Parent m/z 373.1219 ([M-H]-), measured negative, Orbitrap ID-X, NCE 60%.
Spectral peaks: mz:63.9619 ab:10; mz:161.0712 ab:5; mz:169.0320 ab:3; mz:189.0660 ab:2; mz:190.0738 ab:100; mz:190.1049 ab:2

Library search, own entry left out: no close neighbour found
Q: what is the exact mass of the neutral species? 374.1300
Provide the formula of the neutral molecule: C19H22N2O4S
Ion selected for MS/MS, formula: C19H21N2O4S-
Inferred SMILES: COc1ccc(NS(=O)(=O)CCc2ccccc2)cc1N1CCCC1=O
